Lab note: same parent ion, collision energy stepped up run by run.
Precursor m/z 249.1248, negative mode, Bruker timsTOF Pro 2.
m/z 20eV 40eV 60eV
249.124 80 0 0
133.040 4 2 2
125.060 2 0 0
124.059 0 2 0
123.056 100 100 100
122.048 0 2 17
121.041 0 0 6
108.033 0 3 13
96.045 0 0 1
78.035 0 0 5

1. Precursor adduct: [M-H]-
2. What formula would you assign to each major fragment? 123.056 C6H7N2O-; 122.048 C6H6N2O-; 108.033 C5H4N2O-
3. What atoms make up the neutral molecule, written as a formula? C13H18N2O3
4. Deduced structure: Cc1ccc(NC(=O)C(C)(O)C2CCC2)c(O)n1
